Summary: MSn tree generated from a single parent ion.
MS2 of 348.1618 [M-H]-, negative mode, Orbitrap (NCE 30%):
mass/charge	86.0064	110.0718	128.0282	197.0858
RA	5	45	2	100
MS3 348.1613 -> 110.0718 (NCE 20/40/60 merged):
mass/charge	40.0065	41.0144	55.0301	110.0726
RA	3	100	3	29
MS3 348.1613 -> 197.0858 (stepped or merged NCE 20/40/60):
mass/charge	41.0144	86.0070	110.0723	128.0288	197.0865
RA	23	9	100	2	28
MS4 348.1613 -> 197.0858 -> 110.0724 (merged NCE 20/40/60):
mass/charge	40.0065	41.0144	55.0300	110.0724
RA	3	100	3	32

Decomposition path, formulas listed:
C15H22N7OS- -(C10H14N4OS)-> C5H8N3-
C15H22N7OS- -(C7H9N3O)-> C8H13N4S- -(C3H5NS)-> C5H8N3-
Formula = C15H23N7OS
Smiles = N1(c2nc(CC)ns2)CCN(C(=O)Nc2cn(C)nc2CC)CC1
